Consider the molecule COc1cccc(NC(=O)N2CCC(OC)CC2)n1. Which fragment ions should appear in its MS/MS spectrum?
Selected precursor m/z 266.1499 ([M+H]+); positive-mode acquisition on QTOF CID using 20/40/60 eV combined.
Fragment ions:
mz	relative abundance
70.065	3
84.081	22
91.030	9
93.022	13
108.045	33
116.108	29
119.025	6
142.087	8
151.051	100
266.150	35
